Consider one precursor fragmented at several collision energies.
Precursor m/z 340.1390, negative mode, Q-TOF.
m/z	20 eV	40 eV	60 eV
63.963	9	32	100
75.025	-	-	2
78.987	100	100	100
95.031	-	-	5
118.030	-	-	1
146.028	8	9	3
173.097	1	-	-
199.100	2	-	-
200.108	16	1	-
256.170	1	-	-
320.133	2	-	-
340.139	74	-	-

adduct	[M-H]-
fragments	200.108 C13H14NO-, 78.987 CH3O2S-, 63.963 O2S-
formula	C17H24FNO3S
smiles	CC(CS(C)(=O)=O)C(=O)NC(c1ccccc1F)C1CCCC1
